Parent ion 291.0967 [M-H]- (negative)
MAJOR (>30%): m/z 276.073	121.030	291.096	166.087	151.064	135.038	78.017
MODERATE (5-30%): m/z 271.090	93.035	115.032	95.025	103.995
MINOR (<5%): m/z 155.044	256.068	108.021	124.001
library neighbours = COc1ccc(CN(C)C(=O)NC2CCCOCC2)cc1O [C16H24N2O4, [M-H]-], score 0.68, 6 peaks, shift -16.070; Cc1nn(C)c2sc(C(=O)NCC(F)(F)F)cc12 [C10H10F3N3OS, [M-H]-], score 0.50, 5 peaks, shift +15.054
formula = C12H15F3N2O3
smiles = COc1ccc(CN(C)C(=O)NCC(F)(F)F)cc1O
instrument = Bruker timsTOF Pro 2
collision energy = stepped 20/40/60 eV
ccs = 163.4
